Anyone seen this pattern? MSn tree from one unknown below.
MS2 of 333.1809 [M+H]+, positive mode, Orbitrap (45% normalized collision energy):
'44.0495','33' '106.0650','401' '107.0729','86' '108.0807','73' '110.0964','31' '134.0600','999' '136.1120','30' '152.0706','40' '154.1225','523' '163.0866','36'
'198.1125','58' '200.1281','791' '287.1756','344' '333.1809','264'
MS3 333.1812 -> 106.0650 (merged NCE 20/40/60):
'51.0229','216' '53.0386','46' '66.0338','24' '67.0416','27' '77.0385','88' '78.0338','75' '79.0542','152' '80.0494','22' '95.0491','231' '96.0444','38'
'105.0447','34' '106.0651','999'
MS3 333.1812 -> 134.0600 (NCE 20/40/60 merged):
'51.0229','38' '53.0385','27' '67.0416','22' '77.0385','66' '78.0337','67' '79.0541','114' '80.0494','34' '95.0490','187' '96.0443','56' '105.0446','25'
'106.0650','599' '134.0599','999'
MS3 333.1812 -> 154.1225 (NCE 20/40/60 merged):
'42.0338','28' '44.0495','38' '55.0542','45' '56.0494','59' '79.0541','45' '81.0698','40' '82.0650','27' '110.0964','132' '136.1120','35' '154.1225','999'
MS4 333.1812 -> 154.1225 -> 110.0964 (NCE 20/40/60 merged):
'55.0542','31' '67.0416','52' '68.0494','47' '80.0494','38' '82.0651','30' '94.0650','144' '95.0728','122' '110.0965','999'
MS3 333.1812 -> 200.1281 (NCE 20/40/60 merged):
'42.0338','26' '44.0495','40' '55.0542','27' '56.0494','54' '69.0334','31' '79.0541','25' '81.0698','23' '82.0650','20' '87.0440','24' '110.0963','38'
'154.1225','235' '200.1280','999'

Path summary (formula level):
C18H25N2O4+ -(C11H17NO4)-> C7H8N+
C18H25N2O4+ -(C10H17NO3)-> C8H8NO+
C18H25N2O4+ -(C9H9NO3)-> C9H16NO+ -(C2H4O)-> C7H12N+
C18H25N2O4+ -(C8H7NO)-> C10H18NO3+
FORMULA	C18H24N2O4
SMILES	Cc1ccncc1CC(=O)N1CCC(C2CCC(C(=O)O)O2)CC1
